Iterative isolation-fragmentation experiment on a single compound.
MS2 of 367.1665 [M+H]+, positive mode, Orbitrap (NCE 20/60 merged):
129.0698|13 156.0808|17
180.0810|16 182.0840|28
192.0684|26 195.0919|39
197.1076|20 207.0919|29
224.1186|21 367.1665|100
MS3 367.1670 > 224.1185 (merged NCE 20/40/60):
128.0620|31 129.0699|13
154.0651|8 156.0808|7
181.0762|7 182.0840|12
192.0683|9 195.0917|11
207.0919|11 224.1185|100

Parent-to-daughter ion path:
C22H19N6+ -(C8H5N3)-> C14H14N3+
{"formula": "C22H18N6", "smiles": "C(#N)c1ccc(Nc2nccc(Nc3c(C)cc(C=CC#N)cc3C)n2)cc1", "name": "Rilpivirine"}
